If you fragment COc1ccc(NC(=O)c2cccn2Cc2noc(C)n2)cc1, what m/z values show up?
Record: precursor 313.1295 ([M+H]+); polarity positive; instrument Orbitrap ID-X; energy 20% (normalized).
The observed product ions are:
69.045 [5](C3H5N2+) 105.045 [4](C6H5N2+) 162.066 [13](C8H8N3O+) 164.082 [14](C8H10N3O+) 190.061 [100](C9H8N3O2+)
